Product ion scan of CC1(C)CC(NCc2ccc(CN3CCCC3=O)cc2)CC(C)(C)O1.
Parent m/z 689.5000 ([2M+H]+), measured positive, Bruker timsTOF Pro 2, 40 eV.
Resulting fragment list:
Abundant [above 30% of base peak]: 231.1499 [C14H19N2O+] 345.2543 [C21H33N2O2+]. Less abundant [5-30%]: 188.1082 [C12H14NO+] 289.1920 [C17H25N2O2+]. Low abundance [below 5%]: 120.0808 [C8H10N+] 271.1810 [C17H23N2O+].
CCS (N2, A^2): 261.7
